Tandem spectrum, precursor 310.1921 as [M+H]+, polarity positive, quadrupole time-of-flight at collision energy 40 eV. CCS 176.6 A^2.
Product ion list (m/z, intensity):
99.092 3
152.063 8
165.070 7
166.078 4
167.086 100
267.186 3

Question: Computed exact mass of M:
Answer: 309.1841
Question: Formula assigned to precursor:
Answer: C19H24N3O+
Question: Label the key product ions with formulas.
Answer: 267.186 C18H23N2+, 167.086 C13H11+, 166.078 C13H10+, 165.070 C13H9+, 152.063 C12H8+
Question: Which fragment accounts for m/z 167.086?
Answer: C13H11+
Question: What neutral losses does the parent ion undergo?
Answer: CHNO (isocyanic acid) to 267.186
Question: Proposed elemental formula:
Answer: C19H23N3O
Question: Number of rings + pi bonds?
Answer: 10
Question: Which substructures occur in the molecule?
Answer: tertiary amine, urea, benzene ring
Question: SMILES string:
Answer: NC(=O)N1CCCN(Cc2cccc(-c3ccccc3)c2)CC1
Question: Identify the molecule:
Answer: 4-({[1,1'-biphenyl]-3-yl}methyl)-1,4-diazepane-1-carboxamide
